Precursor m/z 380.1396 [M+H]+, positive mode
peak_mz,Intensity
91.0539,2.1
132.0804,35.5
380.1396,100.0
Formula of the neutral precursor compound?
C24H17N3O2
Into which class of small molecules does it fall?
Pyrimidodiazepines
Compound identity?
Benzomalvin B
Propose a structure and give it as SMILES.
CN1C(=O)c2ccccc2-n2c(nc3ccccc3c2=O)C1=Cc1ccccc1
Exam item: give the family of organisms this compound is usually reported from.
Trichocomaceae
MS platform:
Orbitrap ID-X
Energy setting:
NCE 20%
